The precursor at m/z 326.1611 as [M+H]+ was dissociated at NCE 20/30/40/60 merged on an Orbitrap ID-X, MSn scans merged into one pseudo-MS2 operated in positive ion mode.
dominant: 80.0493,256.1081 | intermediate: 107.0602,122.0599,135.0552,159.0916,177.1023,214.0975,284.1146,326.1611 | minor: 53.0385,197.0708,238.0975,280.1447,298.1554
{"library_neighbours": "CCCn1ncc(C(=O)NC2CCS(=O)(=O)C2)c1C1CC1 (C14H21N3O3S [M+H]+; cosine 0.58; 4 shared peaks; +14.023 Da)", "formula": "C17H19N5O2", "groups": "amide, benzene ring", "smiles": "CC(C)n1nnc2ccc(NC(=O)CCn3cccc3)cc2c1=O"}
